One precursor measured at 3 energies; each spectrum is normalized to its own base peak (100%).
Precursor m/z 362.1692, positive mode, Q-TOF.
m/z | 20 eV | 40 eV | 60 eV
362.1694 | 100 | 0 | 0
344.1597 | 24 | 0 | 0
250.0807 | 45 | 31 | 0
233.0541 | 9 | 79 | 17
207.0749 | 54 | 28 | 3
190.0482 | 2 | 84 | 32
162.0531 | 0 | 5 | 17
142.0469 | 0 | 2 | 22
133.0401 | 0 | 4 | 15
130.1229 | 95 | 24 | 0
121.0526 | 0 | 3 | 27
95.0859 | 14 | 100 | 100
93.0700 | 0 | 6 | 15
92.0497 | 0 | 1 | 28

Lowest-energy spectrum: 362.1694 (C16H23F3N3O3+) on top. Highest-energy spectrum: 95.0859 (C7H11+) on top.
ADDUCT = [M+H]+
FRAGMENTS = 344.1597 C16H21F3N3O2+, 250.0807 C9H11F3N3O2+, 233.0541 C9H8F3N2O2+, 207.0749 C8H10F3N2O+, 190.0482 C8H7F3NO+, 162.0531 C7H7F3N+, 133.0401 C7H5N2O+, 130.1229 C7H16NO+
FORMULA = C16H22F3N3O3
SMILES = O=C(NCc1ccnc(OCC(F)(F)F)c1)NC1CCCCC1CO
NAME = 3-[2-(hydroxymethyl)cyclohexyl]-1-{[2-(2,2,2-trifluoroethoxy)pyridin-4-yl]methyl}urea
